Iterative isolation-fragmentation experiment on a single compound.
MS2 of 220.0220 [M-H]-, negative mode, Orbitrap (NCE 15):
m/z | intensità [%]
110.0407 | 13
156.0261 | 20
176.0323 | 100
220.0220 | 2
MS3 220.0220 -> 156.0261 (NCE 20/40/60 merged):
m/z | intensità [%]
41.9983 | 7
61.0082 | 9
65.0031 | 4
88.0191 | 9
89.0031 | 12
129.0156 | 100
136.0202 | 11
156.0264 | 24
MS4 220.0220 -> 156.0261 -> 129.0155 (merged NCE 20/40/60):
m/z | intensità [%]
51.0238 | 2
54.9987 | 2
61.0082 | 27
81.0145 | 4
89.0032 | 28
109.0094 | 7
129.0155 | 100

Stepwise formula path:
C8H5F3NO3- -(CHFO2)-> C7H4F2NO- -(CHN)-> C6H3F2O-
formula: C8H6F3NO3
smiles: O=C(O)Cn1cc(C(F)(F)F)ccc1=O
